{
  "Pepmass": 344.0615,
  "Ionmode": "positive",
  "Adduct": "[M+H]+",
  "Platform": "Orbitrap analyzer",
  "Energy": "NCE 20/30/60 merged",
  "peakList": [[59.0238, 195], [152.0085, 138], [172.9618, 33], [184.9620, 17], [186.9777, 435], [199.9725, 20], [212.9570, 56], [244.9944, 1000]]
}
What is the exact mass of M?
343.0558
Which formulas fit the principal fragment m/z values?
244.9944 C9H7ClFN2OS+, 186.9777 C8H5ClFS+, 59.0238 CH3N2O+
Which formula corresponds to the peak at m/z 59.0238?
CH3N2O+
Neutral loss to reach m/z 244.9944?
C5H9NO
What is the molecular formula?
C14H15ClFN3O2S
Proposed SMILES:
c12cc(F)ccc1c(Cl)c(C(=O)NNC(=O)NCCCC)s2
